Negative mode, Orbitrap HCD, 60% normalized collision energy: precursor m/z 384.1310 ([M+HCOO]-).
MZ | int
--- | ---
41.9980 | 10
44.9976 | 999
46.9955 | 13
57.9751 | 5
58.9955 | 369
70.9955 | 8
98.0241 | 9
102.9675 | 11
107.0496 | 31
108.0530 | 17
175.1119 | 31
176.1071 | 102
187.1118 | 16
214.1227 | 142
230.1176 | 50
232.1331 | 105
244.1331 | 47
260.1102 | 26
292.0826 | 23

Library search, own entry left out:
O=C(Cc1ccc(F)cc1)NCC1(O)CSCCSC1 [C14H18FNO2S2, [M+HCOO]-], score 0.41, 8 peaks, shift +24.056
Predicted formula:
C17H25NO2S2
What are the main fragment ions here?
244.1331 C15H18NO2-; 230.1176 C14H16NO2-; 214.1227 C14H16NO-; 107.0496 C7H7O-; 58.9955 C2H3S-
Which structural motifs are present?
amide; alcohol; thioether; benzene ring
Which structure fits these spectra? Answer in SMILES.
CC(C)(C)c1ccc(C(=O)NCC2(O)CSCCSC2)cc1
